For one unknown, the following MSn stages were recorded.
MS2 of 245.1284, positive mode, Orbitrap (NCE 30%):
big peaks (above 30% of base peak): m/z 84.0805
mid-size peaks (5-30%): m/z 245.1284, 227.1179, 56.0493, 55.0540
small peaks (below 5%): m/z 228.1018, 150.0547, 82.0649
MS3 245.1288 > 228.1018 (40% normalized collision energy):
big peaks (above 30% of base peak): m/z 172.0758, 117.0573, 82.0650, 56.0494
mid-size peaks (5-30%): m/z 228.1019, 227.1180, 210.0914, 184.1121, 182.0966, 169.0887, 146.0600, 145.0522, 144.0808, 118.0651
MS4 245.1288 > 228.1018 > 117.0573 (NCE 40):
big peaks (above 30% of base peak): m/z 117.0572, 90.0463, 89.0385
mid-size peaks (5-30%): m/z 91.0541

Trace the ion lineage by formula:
C14H17N2O2+ -(H3N)-> C14H14NO2+ -(C6H7O2)-> C8H7N+
1. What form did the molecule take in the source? [M+H]+
2. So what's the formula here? C14H16N2O2
3. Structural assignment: O=C(O)c1ccc2[nH]cc(C3CCNCC3)c2c1
